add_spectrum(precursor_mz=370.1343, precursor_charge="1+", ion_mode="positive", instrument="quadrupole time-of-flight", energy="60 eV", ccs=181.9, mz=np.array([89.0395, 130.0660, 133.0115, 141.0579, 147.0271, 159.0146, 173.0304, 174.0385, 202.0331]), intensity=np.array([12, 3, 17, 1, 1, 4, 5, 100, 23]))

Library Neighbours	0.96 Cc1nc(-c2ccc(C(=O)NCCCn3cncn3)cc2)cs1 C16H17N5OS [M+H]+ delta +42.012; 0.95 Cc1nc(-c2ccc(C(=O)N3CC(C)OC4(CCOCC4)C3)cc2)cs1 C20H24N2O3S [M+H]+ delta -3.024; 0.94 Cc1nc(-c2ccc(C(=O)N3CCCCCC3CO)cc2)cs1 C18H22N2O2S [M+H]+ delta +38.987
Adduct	[M+H]+
Neutral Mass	369.1259
Candidate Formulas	C18H19N5O2S (+2.9 ppm), C19H20N3O3P (+7.6 ppm), C18H16FN5O3 (+9.0 ppm); 94 CHNOPSFCl formulas within 10 ppm
Formula	C18H19N5O2S
Smiles	c1cc(C(=O)N2CCCCC2c2nc(=O)[nH][nH]2)ccc1-c1csc(C)n1
Name	5-{1-[4-(2-methyl-1,3-thiazol-4-yl)benzoyl]piperidin-2-yl}-2,3-dihydro-1H-1,2,4-triazol-3-one
